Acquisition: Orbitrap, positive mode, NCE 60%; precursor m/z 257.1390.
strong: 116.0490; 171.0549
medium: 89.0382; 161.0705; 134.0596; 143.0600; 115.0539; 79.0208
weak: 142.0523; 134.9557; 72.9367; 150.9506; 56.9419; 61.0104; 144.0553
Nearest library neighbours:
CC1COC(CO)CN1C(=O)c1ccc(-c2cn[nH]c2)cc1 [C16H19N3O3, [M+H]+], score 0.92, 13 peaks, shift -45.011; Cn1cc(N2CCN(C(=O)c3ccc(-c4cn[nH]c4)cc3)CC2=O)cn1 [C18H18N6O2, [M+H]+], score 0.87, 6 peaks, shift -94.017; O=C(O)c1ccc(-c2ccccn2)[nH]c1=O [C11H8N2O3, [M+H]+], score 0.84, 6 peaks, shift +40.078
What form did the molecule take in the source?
[M+H]+
Neutral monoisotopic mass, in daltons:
256.1324
Formula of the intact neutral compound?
C14H16N4O
What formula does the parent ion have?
C14H17N4O+
Label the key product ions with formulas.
171.0549 C10H7N2O+, 161.0705 C9H9N2O+, 143.0600 C9H7N2+, 142.0523 C9H6N2+, 134.0596 C8H8NO+, 116.0490 C8H6N+, 89.0382 C7H5+
What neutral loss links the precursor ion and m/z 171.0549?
C4H10N2
Annotation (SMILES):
NC1CCN(C(=O)c2ccc(-c3cn[nH]c3)cc2)C1
